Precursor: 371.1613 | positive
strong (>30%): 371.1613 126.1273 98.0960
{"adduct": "[M+H]+", "formula": "C21H26N2S2", "class": "Benzothiazines / Phenothiazines", "smiles": "CSc1ccc2c(c1)N(CCC1CCCCN1C)c1ccccc1S2", "instrument": "Orbitrap ID-X", "collision_energy": "NCE 20"}
